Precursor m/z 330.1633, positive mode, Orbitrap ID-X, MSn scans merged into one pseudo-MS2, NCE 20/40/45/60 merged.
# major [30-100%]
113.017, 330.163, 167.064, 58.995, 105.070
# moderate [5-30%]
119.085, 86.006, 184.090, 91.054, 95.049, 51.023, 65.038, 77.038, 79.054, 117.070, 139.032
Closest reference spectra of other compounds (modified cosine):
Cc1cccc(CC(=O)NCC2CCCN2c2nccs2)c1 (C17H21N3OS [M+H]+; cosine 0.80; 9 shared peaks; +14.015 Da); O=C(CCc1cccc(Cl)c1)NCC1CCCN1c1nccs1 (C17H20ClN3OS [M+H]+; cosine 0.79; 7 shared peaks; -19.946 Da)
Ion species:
[M+H]+
What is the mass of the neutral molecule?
329.1562
Formula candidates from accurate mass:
C18H23N3OS (-0.5 ppm), C8H21F2N9OS (+0.7 ppm), C10H27N5O3S2 (+1.5 ppm), C13H26F2NO4P (-2.2 ppm), C15H21F2N3O3 (+2.8 ppm); 18 CHNOPSFCl formulas within 5 ppm
Deduce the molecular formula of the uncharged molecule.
C18H23N3OS
Any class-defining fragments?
91.054 = benzyl/tropylium, 77.038 = phenyl
Best-matching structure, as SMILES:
Cc1ccccc1CCC(=O)NC1CCN(c2nccs2)CC1
